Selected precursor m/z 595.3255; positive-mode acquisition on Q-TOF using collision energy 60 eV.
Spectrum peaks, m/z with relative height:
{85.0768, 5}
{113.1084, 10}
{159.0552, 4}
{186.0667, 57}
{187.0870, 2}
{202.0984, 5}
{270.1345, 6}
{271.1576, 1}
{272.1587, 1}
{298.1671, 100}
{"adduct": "[2M+H]+", "formula": "C16H19N5O", "smiles": "Cc1ccc(-n2cnnc2)c(C(=O)N2CCN3CCC2C3)c1"}
